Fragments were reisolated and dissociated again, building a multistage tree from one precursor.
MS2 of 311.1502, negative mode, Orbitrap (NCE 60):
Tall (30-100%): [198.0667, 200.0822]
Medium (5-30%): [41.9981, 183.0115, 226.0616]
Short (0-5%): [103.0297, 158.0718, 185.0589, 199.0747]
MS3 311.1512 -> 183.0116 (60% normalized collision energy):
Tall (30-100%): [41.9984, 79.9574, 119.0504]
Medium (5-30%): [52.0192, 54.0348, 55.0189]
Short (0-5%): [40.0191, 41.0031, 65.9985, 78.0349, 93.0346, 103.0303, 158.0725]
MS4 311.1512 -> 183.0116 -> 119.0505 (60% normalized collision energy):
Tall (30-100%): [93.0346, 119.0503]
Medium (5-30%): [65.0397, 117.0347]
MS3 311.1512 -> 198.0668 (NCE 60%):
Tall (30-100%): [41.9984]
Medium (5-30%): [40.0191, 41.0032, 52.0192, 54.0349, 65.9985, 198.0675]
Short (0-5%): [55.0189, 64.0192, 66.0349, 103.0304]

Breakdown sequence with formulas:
C17H19N4O2- -(C6H11NO)-> C11H8N3O-
Question: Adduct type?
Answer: [M-H]-
Question: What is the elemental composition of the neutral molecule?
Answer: C17H20N4O2
Question: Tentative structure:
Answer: Cc1nc(-c2cccnc2)[nH]c(=O)c1CC(=O)NC(C)C1CC1
